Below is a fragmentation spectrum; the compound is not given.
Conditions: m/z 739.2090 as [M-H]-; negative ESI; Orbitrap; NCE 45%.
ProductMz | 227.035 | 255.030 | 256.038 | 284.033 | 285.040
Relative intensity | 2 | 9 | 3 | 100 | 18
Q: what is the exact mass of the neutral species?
740.2164
PRECURSOR_FORMULA:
C33H39O19-
Label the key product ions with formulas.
285.040 C15H9O6-; 284.033 C15H8O6-; 256.038 C14H8O5-; 255.030 C14H7O5-
m/z 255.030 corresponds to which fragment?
C14H7O5-
What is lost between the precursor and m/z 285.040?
C18H30O13
Provide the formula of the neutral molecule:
C33H40O19
What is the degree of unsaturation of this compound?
14
Is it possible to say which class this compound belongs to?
Flavonoids / Flavonoid glycosides
Origin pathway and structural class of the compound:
Shikimates and Phenylpropanoids / Flavonoids
Identify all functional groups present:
phenol; alcohol; glycoside; benzene ring
Proposed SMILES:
CC1OC(OCC2OC(Oc3c(-c4ccc(O)cc4)oc4cc(O)cc(O)c4c3=O)C(OC3OC(C)C(O)C(O)C3O)C(O)C2O)C(O)C(O)C1O
Name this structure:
Clitorin
